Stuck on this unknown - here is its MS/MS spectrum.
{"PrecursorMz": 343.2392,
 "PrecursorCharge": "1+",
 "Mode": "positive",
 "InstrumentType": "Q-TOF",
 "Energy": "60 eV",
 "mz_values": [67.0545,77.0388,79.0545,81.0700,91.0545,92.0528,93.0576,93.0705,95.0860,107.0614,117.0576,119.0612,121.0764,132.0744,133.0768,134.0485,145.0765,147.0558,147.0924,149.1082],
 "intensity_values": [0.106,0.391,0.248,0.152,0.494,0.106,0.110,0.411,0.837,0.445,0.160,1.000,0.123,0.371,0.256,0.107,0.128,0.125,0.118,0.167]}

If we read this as [M+H]+, the neutral should be 343.2392 - 1.0073 = 342.2319 Da.
Of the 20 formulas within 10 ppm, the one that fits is C21H30N2O2 (+3.5 ppm, RDBE 8).
Breaking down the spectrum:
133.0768 C8H9N2+, loss of C13H22O2
119.0612 C7H7N2+, loss of C14H24O2
107.0614 C6H7N2+, loss of C15H24O2
95.0860 C7H11+, loss of C14H20N2O2
93.0705 C7H9+, loss of C14H22N2O2
91.0545 C7H7+, loss of C14H24N2O2
77.0388 C6H5+, loss of C15H26N2O2; phenyl
Possible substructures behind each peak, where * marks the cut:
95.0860 *C(C1CC1)C1CC1
93.0705 *C(C1CC1)C1CC1
77.0388 *c1ccccc1*
In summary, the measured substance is CC1CN(c2ccccc2NC(=O)CC(C2CC2)C2CC2)CC(C)O1, of composition C21H30N2O2.
